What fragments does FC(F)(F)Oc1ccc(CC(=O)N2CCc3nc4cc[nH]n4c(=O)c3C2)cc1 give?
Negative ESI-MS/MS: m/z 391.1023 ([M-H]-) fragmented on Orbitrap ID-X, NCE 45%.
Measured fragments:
41.9980[24.3] "CNO-"
84.9900[3.4] "CF3O-"
160.0508[100.0]
162.0663[7.2]
175.0364[3.1]
189.0772[43.7]
391.1018[5.6] "C18H14F3N4O3-"
